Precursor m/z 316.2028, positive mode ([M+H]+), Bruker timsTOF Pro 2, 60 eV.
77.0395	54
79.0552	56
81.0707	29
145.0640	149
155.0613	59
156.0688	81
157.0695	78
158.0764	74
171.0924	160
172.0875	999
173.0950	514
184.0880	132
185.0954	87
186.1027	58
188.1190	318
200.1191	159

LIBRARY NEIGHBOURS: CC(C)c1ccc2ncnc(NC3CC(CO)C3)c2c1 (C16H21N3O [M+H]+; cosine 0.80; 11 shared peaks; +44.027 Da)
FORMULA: C18H25N3O2
DIAGNOSTIC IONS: 77.0395 = phenyl
SMILES: O1CCC(CO)(CNc2ncnc3ccc(C(C)C)cc23)CC1
